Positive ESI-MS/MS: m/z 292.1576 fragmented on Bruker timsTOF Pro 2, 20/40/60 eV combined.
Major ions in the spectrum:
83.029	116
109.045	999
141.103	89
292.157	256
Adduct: [M+H]+
Formula: C14H18FN5O
Smiles: OCC1CCN(c2nnnn2Cc2ccccc2F)CC1
Name: (1-{1-[(2-fluorophenyl)methyl]-1H-1,2,3,4-tetrazol-5-yl}piperidin-4-yl)methanol
